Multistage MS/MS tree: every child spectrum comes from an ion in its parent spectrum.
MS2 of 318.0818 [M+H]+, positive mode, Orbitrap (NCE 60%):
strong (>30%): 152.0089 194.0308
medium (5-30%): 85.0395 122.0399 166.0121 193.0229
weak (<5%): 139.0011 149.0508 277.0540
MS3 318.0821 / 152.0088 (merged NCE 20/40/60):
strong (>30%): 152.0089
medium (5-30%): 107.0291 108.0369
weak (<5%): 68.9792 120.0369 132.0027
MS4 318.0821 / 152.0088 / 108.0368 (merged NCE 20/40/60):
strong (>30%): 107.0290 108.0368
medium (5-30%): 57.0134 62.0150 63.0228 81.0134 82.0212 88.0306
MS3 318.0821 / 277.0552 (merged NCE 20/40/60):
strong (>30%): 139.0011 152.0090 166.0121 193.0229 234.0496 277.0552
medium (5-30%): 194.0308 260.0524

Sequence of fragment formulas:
C14H13FN5OS+, minus C2H3N gives C12H10FN4OS+
formula	C14H12FN5OS
class	Thiazoles
smiles	CC(=NNc1nc(-c2ccc(F)cc2)cs1)c1nonc1C
